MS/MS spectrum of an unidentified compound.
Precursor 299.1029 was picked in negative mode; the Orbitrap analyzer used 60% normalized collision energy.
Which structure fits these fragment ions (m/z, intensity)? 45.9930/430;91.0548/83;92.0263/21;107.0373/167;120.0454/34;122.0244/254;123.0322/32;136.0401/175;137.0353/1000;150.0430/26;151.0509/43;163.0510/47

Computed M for [M-H]-: 299.1029 + 1.0073 = 300.1102
How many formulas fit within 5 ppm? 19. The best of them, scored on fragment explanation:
C11H17ClN6O2 +0.1 ppm, 100%
C10H17N6O3P +0.7 ppm, 100%
C16H16N2O4 -2.8 ppm, 100%
Coverage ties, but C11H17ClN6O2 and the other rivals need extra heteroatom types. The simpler C16H16N2O4 is right (-2.8 ppm; RDBE 10).
How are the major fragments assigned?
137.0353 C6H5N2O2-, loss of C10H10O2
136.0401 C7H6NO2-, loss of C9H9NO2
122.0244 C6H4NO2-, loss of C10H11NO2
107.0373 C6H5NO-, loss of C10H10NO3
45.9930 NO2-, loss of C16H15NO2
Cleavage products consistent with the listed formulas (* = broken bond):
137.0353 *Nc1ccc([N+](=O)[O-])cc1*
136.0401 *Nc1ccc(*)cc1C(=O)O
122.0244 *c1ccc([N+](=O)[O-])cc1*
Spectrum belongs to NPPB (C16H16N2O4); structure given as O=C(O)c1cc([N+](=O)[O-])ccc1NCCCc1ccccc1.
